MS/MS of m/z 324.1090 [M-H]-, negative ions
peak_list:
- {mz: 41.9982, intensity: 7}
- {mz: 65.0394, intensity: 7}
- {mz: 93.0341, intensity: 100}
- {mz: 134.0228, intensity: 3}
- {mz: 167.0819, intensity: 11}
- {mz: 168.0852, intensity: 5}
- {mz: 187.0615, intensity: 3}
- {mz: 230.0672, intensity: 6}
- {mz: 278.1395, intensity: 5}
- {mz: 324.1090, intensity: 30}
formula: C16H15N5O3
precursor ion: C16H14N5O3-
fragments: 93.0341 C6H5O-, 65.0394 C5H5-, 41.9982 CNO-
smiles: Cn1cnc2c(C(=O)N3CC(Oc4ccccc4)C3)[nH]nc2c1=O
instrument: Orbitrap ID-X, MSn scans merged into one pseudo-MS2
collision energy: merged NCE 20/30/40/60
